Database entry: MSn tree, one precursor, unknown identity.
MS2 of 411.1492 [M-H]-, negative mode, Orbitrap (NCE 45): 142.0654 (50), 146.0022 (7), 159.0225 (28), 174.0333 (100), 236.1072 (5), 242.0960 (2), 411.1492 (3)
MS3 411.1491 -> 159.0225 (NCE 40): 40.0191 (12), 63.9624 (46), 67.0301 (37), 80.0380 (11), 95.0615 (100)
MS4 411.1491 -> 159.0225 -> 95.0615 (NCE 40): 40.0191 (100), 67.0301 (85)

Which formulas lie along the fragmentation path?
C21H23N4O3S- -(C16H16N2O)-> C5H7N2O2S- -(O2S)-> C5H7N2-
formula: C21H24N4O3S
name: 1-[(1-ETHYL-1H-IMIDAZOL-4-YL)SULFONYL]-N-(NAPHTHALEN-1-YL)PIPERIDINE-4-CARBOXAMIDE
smiles: CCn1cnc(S(=O)(=O)N2CCC(C(=O)Nc3cccc4ccccc34)CC2)c1
